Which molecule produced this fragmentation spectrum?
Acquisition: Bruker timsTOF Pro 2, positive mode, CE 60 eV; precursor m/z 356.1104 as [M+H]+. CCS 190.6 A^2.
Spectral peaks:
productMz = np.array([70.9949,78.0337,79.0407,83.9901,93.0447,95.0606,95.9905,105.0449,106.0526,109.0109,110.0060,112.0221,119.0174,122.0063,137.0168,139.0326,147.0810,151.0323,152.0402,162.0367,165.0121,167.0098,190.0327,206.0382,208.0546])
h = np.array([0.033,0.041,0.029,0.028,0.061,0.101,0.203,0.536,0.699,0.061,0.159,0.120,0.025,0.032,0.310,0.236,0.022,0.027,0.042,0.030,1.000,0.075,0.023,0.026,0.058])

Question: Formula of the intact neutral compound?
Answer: C15H21N3O3S2
Question: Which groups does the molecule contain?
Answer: amide, thiophene, pyrazole
Question: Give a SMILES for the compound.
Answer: Cc1nn(CC(C)C)c2sc(C(=O)NC3CCS(=O)(=O)C3)cc12
